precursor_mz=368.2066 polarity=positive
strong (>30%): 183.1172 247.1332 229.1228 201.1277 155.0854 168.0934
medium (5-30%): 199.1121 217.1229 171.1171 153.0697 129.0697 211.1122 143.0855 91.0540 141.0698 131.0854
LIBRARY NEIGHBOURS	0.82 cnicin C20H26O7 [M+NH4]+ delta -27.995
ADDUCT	[M+NH4]+
FORMULA	C19H26O6
NP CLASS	Terpenoids > Sesquiterpenoids > Germacrane sesquiterpenoids
SMILES	C=C(C)C(=O)OC1CC(CO)CCCC(CO)=CC2OC(=O)C(=C)C21
REPORTED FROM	Sigesbeckia orientalis, Parkinsonia aculeata
INSTRUMENT	Orbitrap ID-X
COLLISION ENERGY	stepped or merged NCE 15/20/60
